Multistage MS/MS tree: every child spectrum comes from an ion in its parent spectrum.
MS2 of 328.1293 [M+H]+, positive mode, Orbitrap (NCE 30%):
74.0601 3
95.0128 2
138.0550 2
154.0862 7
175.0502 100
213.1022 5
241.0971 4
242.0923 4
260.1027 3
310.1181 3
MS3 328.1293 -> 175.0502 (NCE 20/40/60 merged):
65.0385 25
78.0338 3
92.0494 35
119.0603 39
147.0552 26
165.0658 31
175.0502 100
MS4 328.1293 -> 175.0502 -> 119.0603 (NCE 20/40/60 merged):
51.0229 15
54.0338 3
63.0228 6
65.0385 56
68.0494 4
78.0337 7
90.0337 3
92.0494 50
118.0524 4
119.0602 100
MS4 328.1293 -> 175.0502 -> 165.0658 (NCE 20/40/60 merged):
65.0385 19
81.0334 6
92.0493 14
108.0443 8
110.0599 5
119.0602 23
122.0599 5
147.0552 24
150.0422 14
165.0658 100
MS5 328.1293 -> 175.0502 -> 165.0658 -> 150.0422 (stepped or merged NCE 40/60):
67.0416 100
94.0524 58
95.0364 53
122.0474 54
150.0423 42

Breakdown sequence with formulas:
C17H18N3O4+ -(C8H11NO2)-> C9H7N2O2+ -(C2O2)-> C7H7N2+
Q: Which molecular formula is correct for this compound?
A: C17H17N3O4
Q: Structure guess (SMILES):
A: Cn1c(=O)[nH]c2ccc(C(=O)N3CCOC(c4ccco4)C3)cc21
